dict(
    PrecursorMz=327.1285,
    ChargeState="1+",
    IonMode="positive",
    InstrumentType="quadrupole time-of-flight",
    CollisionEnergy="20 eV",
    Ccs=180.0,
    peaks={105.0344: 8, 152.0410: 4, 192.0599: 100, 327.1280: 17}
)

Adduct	[M+H]+
Neutral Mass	326.1201
Formula	C17H18N4OS
Precursor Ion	C17H19N4OS+
Fragments	192.0599 C9H10N3S+; 105.0344 C7H5O+
Groups	amide; benzene ring; pyrazole; thiazole
Smiles	CCn1cc(-c2csc(CN(C)C(=O)c3ccccc3)n2)cn1
